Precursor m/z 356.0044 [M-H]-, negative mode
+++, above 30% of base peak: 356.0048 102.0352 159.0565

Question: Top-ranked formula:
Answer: C16H12BrN3O2
Question: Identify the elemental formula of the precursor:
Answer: C16H11BrN3O2-
Question: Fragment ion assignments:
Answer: 159.0565 C9H7N2O-, 102.0352 C7H4N-
Question: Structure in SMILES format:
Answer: Cn1nc(C(=O)Nc2ccc(Br)cc2)c2ccccc2c1=O
Question: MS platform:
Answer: Bruker timsTOF Pro 2
Question: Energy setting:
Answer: 20 eV
Question: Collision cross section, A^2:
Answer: 178.3
